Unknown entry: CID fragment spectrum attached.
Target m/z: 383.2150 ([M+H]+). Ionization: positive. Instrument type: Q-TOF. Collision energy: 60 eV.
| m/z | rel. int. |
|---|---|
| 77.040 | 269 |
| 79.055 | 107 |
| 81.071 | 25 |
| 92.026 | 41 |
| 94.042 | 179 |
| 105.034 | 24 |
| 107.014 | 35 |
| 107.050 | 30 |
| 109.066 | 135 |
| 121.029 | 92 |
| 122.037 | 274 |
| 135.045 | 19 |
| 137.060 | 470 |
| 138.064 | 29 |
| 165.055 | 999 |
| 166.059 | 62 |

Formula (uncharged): C20H28F2N2O3
Any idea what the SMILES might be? COc1ccc(C(=O)N2CCC(NC(C)C3CC(F)(F)C3)CC2)cc1OC
